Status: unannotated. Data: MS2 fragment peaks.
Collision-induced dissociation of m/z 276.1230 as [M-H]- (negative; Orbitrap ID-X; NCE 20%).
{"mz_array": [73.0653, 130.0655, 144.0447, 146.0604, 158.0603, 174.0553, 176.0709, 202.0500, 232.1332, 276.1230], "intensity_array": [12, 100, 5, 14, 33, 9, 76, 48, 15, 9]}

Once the [M-H]- adduct is accounted for, M = 276.1230 + 1.0073 = 277.1303 Da.
Tolerance 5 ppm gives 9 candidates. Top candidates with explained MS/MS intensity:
C9H20N5O3P -0.4 ppm, 46%
C8H16FN7O3 +1.5 ppm, 95%
C6H18F3N7S +2.3 ppm, 48%
C15H19NO4 -4.1 ppm, 100%
Formula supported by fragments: C15H19NO4, -4.1 ppm, RDBE 7.
The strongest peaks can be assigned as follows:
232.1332 C14H18NO2-, loss of carbon dioxide (CO2)
202.0500 C11H8NO3-, loss of C4H10O
176.0709 C10H10NO2-, loss of a Boc group, as isobutene + CO2 (C5H8O2)
158.0603 C10H8NO-, loss of C5H10O3
130.0655 C9H8N-, loss of C6H10O4
Each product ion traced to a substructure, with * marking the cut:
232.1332 *C1CCc2ccccc2N1C(=O)OC(C)(C)C
202.0500 *C(=O)N1c2ccccc2CCC1C(=O)O
176.0709 *N1c2ccccc2CCC1C(=O)O
130.0655 *C1CCc2ccccc2N1*
Verdict: CC(C)(C)OC(=O)N1c2ccccc2CCC1C(=O)O (formula C15H19NO4).
